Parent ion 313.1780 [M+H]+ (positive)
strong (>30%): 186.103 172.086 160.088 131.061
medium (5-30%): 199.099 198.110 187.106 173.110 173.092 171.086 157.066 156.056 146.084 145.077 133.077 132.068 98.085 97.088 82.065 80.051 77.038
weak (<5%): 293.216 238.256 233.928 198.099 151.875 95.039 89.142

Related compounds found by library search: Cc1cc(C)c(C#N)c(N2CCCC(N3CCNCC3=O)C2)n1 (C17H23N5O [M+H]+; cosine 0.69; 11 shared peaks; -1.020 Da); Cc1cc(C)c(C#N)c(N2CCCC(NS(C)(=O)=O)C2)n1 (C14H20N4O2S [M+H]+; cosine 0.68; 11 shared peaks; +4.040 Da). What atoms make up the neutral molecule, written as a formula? C16H20N6O. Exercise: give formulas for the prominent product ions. 199.099 C11H11N4+, 186.103 C11H12N3+, 172.086 C10H10N3+, 160.088 C9H10N3+, 146.084 C9H10N2+, 133.077 C8H9N2+, 131.061 C8H7N2+, 82.065 C5H8N+. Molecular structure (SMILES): c1c(C)nc(N2CCN(C)C(c3nc(C)no3)C2)c(C#N)c1C. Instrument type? Bruker timsTOF Pro 2. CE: 60 eV. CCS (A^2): 251.9.
